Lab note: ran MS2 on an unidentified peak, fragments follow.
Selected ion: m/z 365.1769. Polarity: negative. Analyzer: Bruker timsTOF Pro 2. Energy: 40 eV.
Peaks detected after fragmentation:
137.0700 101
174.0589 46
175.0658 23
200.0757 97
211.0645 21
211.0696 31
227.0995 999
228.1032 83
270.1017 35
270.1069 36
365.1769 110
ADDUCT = [M-H]-
FORMULA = C21H23FN4O
SMILES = Cc1ccn(C)c1C(=O)N1CCCCC1c1nc(-c2cccc(F)c2)c[nH]1
